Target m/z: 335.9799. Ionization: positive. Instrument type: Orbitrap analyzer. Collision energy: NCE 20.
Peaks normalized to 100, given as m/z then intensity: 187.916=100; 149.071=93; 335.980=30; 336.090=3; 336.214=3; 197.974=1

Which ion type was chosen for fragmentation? [M+H]+. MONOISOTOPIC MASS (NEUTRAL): 334.9728. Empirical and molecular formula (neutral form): C13H10BrN3OS. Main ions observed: 187.916 C5H3BrNS+; 149.071 C8H9N2O+. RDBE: 10. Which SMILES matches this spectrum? Cc1cc(C)n(N=Cc2ccc(Br)s2)c(=O)c1C#N.
